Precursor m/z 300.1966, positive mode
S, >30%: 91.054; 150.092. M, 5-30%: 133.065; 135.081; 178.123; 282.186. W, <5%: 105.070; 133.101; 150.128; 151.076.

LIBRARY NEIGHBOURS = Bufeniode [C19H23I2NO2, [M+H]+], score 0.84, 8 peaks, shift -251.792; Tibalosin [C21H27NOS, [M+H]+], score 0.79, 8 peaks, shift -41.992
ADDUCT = [M+H]+
CANDIDATE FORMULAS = C11H27ClFN5O (+1.7 ppm), C10H27FN5O2P (+2.3 ppm), C19H25NO2 (+2.7 ppm), C9H26FN7OS (-3.5 ppm), C13H27F2NO4 (-5.0 ppm); 9 CHNOPSFCl formulas within 5 ppm
FORMULA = C19H25NO2
FRAGMENTS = 282.186 C19H24NO+; 150.092 C9H12NO+; 91.054 C7H7+
RDBE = 8
CLASS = Benzenoids > Benzene and substituted derivatives > Phenylpropanes
SMILES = c1cc(O)ccc1C(O)C(C)NC(C)CCc1ccccc1
NAME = Lopac-N-153
INSTRUMENT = Orbitrap ID-X
COLLISION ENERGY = NCE 30%
